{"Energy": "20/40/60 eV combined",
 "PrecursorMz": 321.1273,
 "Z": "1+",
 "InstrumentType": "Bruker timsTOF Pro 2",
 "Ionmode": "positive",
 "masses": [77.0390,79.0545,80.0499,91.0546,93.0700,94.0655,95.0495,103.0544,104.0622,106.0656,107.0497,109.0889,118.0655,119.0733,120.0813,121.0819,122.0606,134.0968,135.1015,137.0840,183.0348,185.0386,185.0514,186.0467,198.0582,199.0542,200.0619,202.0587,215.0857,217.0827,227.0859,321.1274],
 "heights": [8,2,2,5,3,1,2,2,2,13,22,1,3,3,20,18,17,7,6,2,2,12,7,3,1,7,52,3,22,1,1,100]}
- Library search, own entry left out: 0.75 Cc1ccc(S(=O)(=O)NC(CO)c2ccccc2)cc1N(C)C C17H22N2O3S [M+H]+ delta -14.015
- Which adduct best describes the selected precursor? [M+H]+
- Which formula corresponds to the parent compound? C16H20N2O3S
- Unsaturation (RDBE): 8
- Report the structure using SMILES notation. O=S(=O)(NCc1ccc(O)cc1)c1ccc(C)c(N(C)C)c1
